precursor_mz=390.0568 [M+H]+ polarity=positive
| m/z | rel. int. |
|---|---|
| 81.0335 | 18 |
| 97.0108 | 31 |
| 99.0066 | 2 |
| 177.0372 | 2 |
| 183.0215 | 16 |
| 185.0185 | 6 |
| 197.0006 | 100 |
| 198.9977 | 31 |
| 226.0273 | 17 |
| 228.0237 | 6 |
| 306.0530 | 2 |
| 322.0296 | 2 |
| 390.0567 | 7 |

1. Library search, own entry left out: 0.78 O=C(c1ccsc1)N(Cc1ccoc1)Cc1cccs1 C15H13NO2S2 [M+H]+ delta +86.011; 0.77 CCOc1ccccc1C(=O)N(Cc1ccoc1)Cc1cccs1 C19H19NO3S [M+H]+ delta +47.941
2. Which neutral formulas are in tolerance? C10H15ClF6N3O2P (+0.2 ppm), C19H16ClNO4S (+1.7 ppm), C12H18F2NO7PS (-3.7 ppm), C12H8ClF4N9 (-8.2 ppm), C21H12FN3S2 (+9.9 ppm); 189 CHNOPSFCl formulas within 10 ppm
3. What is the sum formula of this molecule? C19H16ClNO4S
4. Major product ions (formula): 197.0006 C9H6ClO3+, 97.0108 C5H5S+, 81.0335 C5H5O+
5. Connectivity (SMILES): O=C(c1cc(Cl)c2c(c1)OCCO2)N(Cc1ccco1)Cc1cccs1
6. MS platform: Bruker timsTOF Pro 2
7. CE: 20 eV
8. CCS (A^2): 187.6
